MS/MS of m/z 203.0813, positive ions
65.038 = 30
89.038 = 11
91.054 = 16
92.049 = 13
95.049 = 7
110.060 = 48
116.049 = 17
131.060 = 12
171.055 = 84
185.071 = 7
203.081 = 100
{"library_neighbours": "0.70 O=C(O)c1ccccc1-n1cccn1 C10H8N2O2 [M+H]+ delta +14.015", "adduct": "[M+H-H2O]+", "candidate_formulas": "C9H14F2N2S (+0.1 ppm), C11H12N2O3 (-0.9 ppm), C6H13ClN6O (+3.0 ppm), C6H12F4N2O2 (+5.0 ppm)", "formula": "C11H12N2O3", "precursor_ion": "C11H11N2O2+", "fragments": "185.071 C11H9N2O+; 171.055 C10H7N2O+; 131.060 C8H7N2+; 116.049 C8H6N+; 110.060 C6H8NO+; 92.049 C6H6N+", "neutral_losses": "H2O (water) to 185.071", "smiles": "n1ccccc1CN1CC(C(=O)O)CC1=O", "instrument": "Orbitrap ID-X", "collision_energy": "merged NCE 20/45/60"}
